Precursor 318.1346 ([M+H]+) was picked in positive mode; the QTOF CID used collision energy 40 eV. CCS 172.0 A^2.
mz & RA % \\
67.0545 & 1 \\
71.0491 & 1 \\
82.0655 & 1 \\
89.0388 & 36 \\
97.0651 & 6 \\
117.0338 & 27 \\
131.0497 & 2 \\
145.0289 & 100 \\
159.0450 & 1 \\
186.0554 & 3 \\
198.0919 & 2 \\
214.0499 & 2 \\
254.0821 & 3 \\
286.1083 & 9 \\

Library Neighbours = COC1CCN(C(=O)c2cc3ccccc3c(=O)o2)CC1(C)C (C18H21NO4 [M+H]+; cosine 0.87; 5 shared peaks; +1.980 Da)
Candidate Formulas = C11H25Cl2N3O3 (+0.1 ppm), C10H19N7O3S (+1.0 ppm), C17H19NO5 (+3.2 ppm), C17H20ClN3O (-6.8 ppm); 40 CHNOPSFCl formulas within 10 ppm
Formula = C17H19NO5
Precursor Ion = C17H20NO5+
Smiles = COCC1CC(OC)CN1C(=O)c1cc2ccccc2c(=O)o1
